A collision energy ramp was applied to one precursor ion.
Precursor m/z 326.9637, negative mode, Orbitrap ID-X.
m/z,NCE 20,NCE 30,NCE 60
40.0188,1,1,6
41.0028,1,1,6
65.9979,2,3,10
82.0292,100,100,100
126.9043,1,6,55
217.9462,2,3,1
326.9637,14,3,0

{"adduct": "[M-H]-", "fragments": "126.9043 I-, 82.0292 C4H4NO-, 65.9979 C3NO-", "formula": "C11H9IN2O2", "smiles": "Cc1oncc1C(=O)Nc1ccc(I)cc1"}
